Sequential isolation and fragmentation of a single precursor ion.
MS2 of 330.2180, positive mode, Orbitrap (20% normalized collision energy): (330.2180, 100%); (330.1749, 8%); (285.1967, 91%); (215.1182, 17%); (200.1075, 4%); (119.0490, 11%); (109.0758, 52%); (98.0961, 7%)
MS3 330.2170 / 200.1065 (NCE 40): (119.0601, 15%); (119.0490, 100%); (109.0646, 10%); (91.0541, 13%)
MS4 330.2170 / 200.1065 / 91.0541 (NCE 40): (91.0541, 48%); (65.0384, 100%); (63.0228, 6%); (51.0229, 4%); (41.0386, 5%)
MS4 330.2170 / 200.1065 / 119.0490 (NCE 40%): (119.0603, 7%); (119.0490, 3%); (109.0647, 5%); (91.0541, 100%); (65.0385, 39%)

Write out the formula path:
C19H28N3O2+, minus C6H14N2O gives C13H14NO+, minus C6H7NO gives C7H7+
C19H28N3O2+, minus C6H14N2O gives C13H14NO+, minus C5H7N gives C8H7O+
Q: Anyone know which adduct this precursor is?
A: [M+H]+
Q: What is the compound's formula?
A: C19H27N3O2
Q: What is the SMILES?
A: Cc1ccc(C(=O)N2CCC(C(N)=O)(N3CCCCC3)CC2)cc1
